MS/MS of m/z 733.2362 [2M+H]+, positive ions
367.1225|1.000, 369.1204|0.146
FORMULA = C18H20ClFN2O3
INSTRUMENT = Bruker timsTOF Pro 2
COLLISION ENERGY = 20 eV
CCS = 260.5
